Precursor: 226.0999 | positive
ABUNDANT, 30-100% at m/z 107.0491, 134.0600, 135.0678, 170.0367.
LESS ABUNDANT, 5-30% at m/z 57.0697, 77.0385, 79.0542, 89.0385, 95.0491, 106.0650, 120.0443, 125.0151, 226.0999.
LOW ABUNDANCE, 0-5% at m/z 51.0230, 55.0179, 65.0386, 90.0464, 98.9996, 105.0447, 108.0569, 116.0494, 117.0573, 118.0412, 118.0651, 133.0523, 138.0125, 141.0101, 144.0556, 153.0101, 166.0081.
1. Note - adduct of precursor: [M+H-H2O]+
2. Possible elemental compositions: C9H19ClFNO3 (-2.3 ppm), C12H18ClNO2 (+2.4 ppm), C10H17N3O2S (-3.9 ppm); 8 CHNOPSFCl formulas within 5 ppm
3. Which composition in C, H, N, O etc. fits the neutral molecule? C12H18ClNO2
4. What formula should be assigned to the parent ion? C12H17ClNO+
5. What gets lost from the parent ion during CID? C4H8 (butene) to 170.0367
6. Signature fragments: 125.0151 = chlorobenzyl, 77.0385 = phenyl, 57.0697 = butyl cation
7. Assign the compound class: Phenols / Halophenols
8. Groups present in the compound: phenol; alcohol; secondary amine; benzene ring; aryl chloride
9. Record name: Hoku-81
10. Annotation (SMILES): CC(C)(C)NCC(O)c1ccc(O)cc1Cl
11. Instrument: Orbitrap ID-X, MSn scans merged into one pseudo-MS2
12. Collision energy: NCE 20/30/40/60 merged
